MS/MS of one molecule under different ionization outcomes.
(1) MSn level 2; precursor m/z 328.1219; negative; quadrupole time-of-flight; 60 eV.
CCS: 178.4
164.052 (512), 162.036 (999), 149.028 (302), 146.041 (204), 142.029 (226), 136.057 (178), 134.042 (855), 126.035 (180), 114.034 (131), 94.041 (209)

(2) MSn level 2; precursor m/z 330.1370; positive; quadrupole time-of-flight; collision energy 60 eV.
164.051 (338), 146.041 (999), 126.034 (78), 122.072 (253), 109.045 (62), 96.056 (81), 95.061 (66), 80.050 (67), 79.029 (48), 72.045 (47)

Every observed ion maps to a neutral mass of 329.1292 from 328.1219 as [M-H]-, 329.1297 from 330.1370 as [M+H]+.
FORMULA	C16H16FN5O2
FRAGMENTS	from the [M+H]+ precursor, 164.051 C9H7FNO+, 146.041 C9H5FN+, 126.034 C9H4N+, 122.072 C6H8N3+, 96.056 C4H6N3+
SMILES	O=C1CC(C(=O)NCCNc2ncccn2)c2ccc(F)cc2N1
NAME	7-fluoro-2-oxo-N-{2-[(pyrimidin-2-yl)amino]ethyl}-1,2,3,4-tetrahydroquinoline-4-carboxamide
